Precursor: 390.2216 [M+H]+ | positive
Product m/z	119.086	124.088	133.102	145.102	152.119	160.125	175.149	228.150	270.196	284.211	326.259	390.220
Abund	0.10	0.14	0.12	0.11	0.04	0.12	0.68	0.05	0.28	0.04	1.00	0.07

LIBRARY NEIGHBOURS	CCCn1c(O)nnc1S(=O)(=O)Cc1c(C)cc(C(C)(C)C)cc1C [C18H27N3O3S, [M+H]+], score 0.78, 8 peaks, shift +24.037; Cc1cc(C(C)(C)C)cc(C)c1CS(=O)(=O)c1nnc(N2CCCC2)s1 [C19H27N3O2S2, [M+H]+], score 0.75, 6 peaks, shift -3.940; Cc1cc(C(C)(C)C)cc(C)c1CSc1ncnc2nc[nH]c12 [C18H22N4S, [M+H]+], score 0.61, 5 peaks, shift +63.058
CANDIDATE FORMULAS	C21H31N3O2S (+1.6 ppm), C26H28FNO (-3.0 ppm), C18H32ClF4NO (+8.9 ppm); 61 CHNOPSFCl formulas within 10 ppm
FORMULA	C21H31N3O2S
SMILES	Cc1cc(C(C)(C)C)cc(C)c1CS(=O)(=O)c1nnc(C(C)C)n1C1CC1
INSTRUMENT	Bruker timsTOF Pro 2
COLLISION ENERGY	stepped 20/40/60 eV
CCS	196.5
